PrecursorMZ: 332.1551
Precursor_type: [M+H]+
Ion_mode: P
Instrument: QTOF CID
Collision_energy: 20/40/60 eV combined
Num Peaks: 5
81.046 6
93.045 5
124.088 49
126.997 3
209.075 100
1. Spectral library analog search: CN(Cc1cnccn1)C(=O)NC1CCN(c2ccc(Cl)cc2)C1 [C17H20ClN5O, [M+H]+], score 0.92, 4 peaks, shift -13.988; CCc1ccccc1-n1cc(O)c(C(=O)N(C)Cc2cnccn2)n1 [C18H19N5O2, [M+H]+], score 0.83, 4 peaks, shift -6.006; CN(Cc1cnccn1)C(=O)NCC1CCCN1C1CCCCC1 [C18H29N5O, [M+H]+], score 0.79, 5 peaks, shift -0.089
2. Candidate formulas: C16H21N5OS (+3.4 ppm), C12H26FNO6S (+4.0 ppm), C15H23ClFN3O2 (+4.7 ppm); 41 CHNOPSFCl formulas within 10 ppm
3. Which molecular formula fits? C16H21N5OS
4. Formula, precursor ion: C16H22N5OS+
5. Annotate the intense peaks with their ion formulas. 209.075 C10H13N2OS+; 124.088 C6H10N3+; 81.046 C4H5N2+
6. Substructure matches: urea, thiazole
7. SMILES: CN(Cc1cnccn1)C(=O)Nc1ncc(C2CCCCC2)s1
8. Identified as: 3-(5-cyclohexyl-1,3-thiazol-2-yl)-1-methyl-1-[(pyrazin-2-yl)methyl]urea
